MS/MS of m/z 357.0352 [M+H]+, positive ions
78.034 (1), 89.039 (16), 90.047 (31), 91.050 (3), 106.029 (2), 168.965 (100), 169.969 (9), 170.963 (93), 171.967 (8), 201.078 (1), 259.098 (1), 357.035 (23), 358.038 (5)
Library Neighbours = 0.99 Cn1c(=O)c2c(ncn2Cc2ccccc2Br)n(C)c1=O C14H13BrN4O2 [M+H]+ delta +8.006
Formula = C16H13BrN4O
Fragments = 168.965 C7H6Br+; 90.047 C7H6+; 89.039 C7H5+
Groups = amide; benzene ring; pyridine; pyrazole; aryl bromide
Smiles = O=C(Nc1ccnn1Cc1ccccc1Br)c1cccnc1
Name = N-{1-[(2-bromophenyl)methyl]-1H-pyrazol-5-yl}pyridine-3-carboxamide
Instrument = Bruker timsTOF Pro 2
Collision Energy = 20/40/60 eV combined
Ccs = 172.1
